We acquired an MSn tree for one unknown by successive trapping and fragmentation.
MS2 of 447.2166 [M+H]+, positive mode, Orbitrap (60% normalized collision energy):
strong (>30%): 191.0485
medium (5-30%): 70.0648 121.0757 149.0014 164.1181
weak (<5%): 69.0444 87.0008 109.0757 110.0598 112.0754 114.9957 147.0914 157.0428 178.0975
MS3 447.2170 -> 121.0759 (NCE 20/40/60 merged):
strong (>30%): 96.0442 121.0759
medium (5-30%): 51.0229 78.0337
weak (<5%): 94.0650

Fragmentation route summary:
C21H31N6O3S+ -(C14H22N4O3S)-> C7H9N2+
1. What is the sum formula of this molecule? C21H30N6O3S
2. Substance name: 1-(1-{[1-(PROPAN-2-YL)-1H-IMIDAZOL-4-YL]SULFONYL}PIPERIDINE-3-CARBONYL)-4-(PYRIDIN-2-YL)PIPERAZINE
3. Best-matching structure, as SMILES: CC(C)n1cnc(S(=O)(=O)N2CCCC(C(=O)N3CCN(c4ccccn4)CC3)C2)c1
